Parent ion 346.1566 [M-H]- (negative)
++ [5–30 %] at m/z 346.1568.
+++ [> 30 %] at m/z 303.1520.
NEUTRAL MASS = 347.1634
CANDIDATE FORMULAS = C21H21N3O2 (+1.4 ppm), C11H19F2N9O2 (+2.6 ppm), C20H26ClNO2 (-3.8 ppm); 51 CHNOPSFCl formulas within 10 ppm
FORMULA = C21H21N3O2
NEUTRAL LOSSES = CHNO (isocyanic acid) to 303.1520
SMILES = NC(=O)C1(c2ccccc2)CCN(C(=O)c2cccc3cc[nH]c23)CC1
INSTRUMENT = Bruker timsTOF Pro 2
COLLISION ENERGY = 20 eV
CCS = 182.3
